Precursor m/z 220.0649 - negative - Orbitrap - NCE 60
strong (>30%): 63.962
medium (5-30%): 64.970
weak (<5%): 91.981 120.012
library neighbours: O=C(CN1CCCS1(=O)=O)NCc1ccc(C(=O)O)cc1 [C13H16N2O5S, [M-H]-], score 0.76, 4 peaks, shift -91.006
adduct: [M-H]-
neutral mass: 221.0722
candidate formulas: C8H15NO4S (0.0 ppm), C9H8FN5O (+4.0 ppm), C8H13ClFN3O (-4.3 ppm); 6 CHNOPSFCl formulas within 5 ppm
formula: C8H15NO4S
rdbe: 2
smiles: CC(C)C(C(=O)O)N1CCCS1(=O)=O
